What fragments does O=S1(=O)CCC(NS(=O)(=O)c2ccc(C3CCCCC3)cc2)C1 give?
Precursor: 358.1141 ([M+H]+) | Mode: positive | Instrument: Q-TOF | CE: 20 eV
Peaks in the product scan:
159.118[19] (C12H15+);187.123[23];223.079[100] (C12H15O2S+);225.072[5];225.078[3];340.106[3] (C16H22NO3S2+)
CCS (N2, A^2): 187.8
